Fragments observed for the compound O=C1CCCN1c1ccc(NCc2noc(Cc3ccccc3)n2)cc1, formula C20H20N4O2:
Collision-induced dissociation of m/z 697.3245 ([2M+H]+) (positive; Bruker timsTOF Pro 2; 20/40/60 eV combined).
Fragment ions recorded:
<mz>189.103 349.167 231.125 214.099 264.114 202.098 204.114</mz>
<abundance>100 67 24 11 3 3 2</abundance>
